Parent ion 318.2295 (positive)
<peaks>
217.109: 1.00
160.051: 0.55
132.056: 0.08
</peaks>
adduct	[M+H]+
formula	C17H27N5O
fragments	217.109 C11H13N4O+, 160.051 C8H6N3O+, 132.056 C7H6N3+
groups	amide; tertiary amine; pyridine; imidazole
smiles	C(C)(C)N(CCN(C)C(=O)c1cnc2c(c1)ncn2C)C(C)C
instrument	Bruker timsTOF Pro 2
collision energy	40 eV
ccs	180.6
